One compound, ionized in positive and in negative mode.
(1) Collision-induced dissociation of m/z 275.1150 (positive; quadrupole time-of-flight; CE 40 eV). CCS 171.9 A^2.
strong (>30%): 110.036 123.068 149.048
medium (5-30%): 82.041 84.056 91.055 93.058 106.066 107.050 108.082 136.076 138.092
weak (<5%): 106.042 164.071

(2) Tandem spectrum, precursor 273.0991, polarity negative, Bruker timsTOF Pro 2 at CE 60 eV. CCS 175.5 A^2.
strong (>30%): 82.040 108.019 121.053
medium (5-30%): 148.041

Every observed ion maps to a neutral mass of 274.1077 from 275.1150 as [M+H]+; 274.1064 from 273.0991 as [M-H]-.
Anyone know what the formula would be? C13H14N4O3
What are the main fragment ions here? from the [M-H]- precursor, 148.041 C8H6NO2-; 108.019 C4H2N3O-; 82.040 C3H4N3-
In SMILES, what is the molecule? COc1ccc(C)cc1NC(=O)C(=O)Nc1cc[nH]n1
